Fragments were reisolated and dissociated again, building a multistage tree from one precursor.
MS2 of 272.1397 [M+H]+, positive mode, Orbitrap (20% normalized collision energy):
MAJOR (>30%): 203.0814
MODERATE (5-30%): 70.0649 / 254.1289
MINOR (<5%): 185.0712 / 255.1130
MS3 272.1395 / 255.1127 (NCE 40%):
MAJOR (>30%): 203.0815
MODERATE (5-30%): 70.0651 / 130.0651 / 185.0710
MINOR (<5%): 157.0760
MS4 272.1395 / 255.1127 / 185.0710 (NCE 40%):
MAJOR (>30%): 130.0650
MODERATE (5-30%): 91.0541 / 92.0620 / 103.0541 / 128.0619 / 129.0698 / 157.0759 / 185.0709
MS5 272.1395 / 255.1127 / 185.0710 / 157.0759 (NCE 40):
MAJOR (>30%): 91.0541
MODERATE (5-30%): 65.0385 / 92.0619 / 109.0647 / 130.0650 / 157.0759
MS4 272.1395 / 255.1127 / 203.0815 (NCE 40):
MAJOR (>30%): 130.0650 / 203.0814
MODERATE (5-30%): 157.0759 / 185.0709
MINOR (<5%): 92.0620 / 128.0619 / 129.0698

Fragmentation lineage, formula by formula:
C15H18N3O2+, minus H3N gives C15H15N2O2+, minus C4H6O gives C11H9N2O+, minus CO gives C10H9N2+
C15H18N3O2+, minus H3N gives C15H15N2O2+, minus C4H4 gives C11H11N2O2+
What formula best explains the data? C15H17N3O2
SMILES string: c1c(-c2ccc(C)cc2)n[nH]c1C(=O)NC1(CO)CC1
